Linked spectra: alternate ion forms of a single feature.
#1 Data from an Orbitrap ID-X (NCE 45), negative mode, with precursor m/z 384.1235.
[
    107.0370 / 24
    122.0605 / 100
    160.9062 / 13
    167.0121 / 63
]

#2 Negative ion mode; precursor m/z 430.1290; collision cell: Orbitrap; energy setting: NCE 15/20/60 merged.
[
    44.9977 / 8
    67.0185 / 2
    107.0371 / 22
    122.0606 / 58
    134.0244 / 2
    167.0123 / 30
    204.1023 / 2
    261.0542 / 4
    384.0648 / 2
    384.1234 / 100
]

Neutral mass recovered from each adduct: 385.1308 from 384.1235 as [M-H]-; 385.1308 from 430.1290 as [M+HCOO]-.
Suggest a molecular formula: C19H20ClN5O2. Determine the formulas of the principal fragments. from the [M+HCOO]- precursor, 384.1234 C19H19ClN5O2-; 261.0542 C12H10ClN4O-; 122.0606 C7H8NO-. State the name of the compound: 1-{8-CHLORO-[1,2,4]TRIAZOLO[4,3-A]PYRIDIN-3-YL}-N-(3-METHOXYPHENYL)PIPERIDINE-4-CARBOXAMIDE. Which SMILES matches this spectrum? COc1cccc(NC(=O)C2CCN(c3nnc4c(Cl)cccn34)CC2)c1.
